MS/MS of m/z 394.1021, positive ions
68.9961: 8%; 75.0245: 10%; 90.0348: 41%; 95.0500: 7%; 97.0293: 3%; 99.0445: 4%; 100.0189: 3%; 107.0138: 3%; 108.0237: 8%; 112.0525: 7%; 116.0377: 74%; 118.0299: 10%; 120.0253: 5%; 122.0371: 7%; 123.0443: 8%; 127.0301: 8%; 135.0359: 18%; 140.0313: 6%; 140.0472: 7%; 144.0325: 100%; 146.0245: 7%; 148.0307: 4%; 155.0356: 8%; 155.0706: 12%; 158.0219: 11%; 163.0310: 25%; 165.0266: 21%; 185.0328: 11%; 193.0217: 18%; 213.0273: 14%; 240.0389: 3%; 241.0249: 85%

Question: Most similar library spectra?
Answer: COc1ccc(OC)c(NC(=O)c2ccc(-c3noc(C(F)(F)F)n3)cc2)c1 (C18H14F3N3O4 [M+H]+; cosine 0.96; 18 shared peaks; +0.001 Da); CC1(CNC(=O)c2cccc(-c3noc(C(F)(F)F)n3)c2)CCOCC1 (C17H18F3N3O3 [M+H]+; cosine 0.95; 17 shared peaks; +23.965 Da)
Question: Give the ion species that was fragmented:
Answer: [M+H]+
Question: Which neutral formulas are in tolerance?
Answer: C10H21F2N5O5S2 (-1.0 ppm), C16H17ClFN7S (+2.4 ppm), C18H14F3N3O4 (+3.0 ppm), C16H13F6N3O2 (+9.2 ppm); 166 CHNOPSFCl formulas within 10 ppm
Question: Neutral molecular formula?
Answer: C18H14F3N3O4
Question: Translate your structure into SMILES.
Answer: COc1cc(NC(=O)c2ccc(-c3noc(C(F)(F)F)n3)cc2)cc(OC)c1
Question: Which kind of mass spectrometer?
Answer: Bruker timsTOF Pro 2
Question: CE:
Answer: 60 eV
Question: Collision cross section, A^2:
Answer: 195.3
